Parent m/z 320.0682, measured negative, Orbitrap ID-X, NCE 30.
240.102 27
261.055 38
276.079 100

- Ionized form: [M-H]-
- What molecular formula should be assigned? C16H16ClNO4
- Write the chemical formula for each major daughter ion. 276.079 C15H15ClNO2-; 261.055 C14H12ClNO2-; 240.102 C15H14NO2-
- What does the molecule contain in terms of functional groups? carboxylic acid; ester; benzene ring; aryl chloride
- Any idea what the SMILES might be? CCOC(=O)c1cc(-c2cc(Cl)ccc2C(=O)O)n(C)c1C
- Compound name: 4-Chloro-2-(4-(ethoxycarbonyl)-1,5-dimethyl-1H-pyrrol-2-yl)benzoic acid
